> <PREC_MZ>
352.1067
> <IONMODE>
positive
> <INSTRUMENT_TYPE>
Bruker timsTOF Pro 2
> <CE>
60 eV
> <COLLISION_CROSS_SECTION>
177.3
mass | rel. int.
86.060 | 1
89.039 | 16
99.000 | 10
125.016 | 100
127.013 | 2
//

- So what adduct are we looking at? [M+H]+
- Deduce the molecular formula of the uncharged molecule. C16H18ClN3O4
- So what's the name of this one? 2-[(2-chlorophenyl)methoxy]-1-[(2R,4S)-4-hydroxy-2-(3-methyl-1,2,4-oxadiazol-5-yl)pyrrolidin-1-yl]ethan-1-one
- Structure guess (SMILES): Cc1noc(C2CC(O)CN2C(=O)COCc2ccccc2Cl)n1
